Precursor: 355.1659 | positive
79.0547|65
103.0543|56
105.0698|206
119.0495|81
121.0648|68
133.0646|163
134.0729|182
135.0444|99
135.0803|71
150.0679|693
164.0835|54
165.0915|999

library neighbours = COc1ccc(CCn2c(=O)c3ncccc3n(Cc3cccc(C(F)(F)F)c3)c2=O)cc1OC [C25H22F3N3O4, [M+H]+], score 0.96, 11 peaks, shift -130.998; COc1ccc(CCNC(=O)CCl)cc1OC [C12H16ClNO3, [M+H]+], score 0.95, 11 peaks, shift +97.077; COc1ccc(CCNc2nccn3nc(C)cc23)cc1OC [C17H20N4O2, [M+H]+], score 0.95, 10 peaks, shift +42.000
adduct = [M+H]+
neutral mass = 354.1580
formula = C20H22N2O4
fragments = 165.0915 C10H13O2+; 150.0679 C9H10O2+; 134.0729 C9H10O+; 133.0646 C9H9O+; 105.0698 C8H9+
diagnostic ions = 121.0648 = methoxybenzyl
rdbe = 11
smiles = COc1ccc(CCN(C)C(=O)COc2ccc(C#N)cc2)cc1OC
instrument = Bruker timsTOF Pro 2
collision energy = 40 eV
ccs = 182.1
